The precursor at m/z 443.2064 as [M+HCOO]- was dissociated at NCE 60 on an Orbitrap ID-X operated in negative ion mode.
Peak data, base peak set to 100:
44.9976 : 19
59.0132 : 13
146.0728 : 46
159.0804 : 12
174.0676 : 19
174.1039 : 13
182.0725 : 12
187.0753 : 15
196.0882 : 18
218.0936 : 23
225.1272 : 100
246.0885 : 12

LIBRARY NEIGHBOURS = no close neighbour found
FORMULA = C24H30O5
PRECURSOR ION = C25H31O7-
FRAGMENTS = 225.1272 C16H17O-, 218.0936 C13H14O3-, 174.0676 C11H10O2-, 146.0728 C10H10O-, 44.9976 CHO2-
DIAGNOSTIC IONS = 59.0132 = acetate or sugar cross-ring ion
RDBE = 10
CLASS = Lipids and lipid-like molecules > Fatty Acyls > Fatty alcohols
GROUPS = carboxylic acid, alcohol, benzene ring, alkyne
SMILES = CC#CCC(C)C(O)C=CC1C(O)CC2Oc3c(CCCC(=O)O)cccc3C21
NAME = beraprost
